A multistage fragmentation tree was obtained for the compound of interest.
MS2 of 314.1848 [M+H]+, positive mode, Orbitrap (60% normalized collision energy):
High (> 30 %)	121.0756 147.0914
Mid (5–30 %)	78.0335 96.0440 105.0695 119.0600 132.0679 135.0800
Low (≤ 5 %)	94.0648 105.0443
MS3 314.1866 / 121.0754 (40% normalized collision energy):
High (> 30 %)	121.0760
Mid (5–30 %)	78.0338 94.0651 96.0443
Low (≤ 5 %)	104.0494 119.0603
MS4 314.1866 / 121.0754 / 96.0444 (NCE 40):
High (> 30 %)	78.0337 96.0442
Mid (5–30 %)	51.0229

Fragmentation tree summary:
C18H24N3O2+, minus C11H15NO2 gives C7H9N2+
Question: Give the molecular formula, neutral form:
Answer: C18H23N3O2
Question: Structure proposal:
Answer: COc1ccc(C(O)CN2CCN(c3ccccn3)CC2)cc1
Question: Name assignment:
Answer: 1-(4-METHOXYPHENYL)-2-[4-(PYRIDIN-2-YL)PIPERAZIN-1-YL]ETHAN-1-OL
